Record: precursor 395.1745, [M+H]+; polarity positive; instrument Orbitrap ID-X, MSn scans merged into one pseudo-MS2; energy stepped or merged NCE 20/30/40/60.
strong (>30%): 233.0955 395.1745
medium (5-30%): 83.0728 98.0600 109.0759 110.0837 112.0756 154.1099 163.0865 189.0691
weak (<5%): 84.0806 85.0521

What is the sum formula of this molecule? C18H26N4O4S
Annotation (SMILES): Cc1nn(CCNC(=O)C2CCN(S(C)(=O)=O)CC2)c(C)c1-c1ccco1
